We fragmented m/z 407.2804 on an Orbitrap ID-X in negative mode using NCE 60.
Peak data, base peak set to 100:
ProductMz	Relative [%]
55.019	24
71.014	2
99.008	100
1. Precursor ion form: [M-H]-
2. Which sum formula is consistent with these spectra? C24H40O5
3. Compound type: Diterpenoids
4. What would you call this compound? 4-((5-(6-Hydroxy-5,5,8a-trimethyl-2-methylenedecahydro-1-naphthalenyl)-3-methylpentyl)oxy)-4-oxobutanoic acid
5. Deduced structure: C=C1CCC2C(C)(C)C(O)CCC2(C)C1CCC(C)CCOC(=O)CCC(=O)O
